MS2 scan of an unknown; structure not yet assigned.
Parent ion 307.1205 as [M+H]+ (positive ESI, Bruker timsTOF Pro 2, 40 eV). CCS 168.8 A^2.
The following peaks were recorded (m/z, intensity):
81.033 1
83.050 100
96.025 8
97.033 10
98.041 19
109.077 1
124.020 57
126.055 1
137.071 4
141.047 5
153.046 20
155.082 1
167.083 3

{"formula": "C14H15FN4O3", "name": "3-fluoro-N-{[(2S,3S)-2-(3-methyl-1,2,4-oxadiazol-5-yl)oxolan-3-yl]methyl}pyridine-4-carboxamide", "smiles": "Cc1noc(C2OCCC2CNC(=O)c2ccncc2F)n1"}
